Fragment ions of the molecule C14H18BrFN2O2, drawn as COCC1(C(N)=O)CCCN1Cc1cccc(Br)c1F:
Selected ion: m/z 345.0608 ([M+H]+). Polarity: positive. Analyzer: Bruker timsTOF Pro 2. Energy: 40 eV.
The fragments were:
186.9561: 1.00
268.0134: 0.02
300.0399: 0.30
CCS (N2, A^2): 167.7
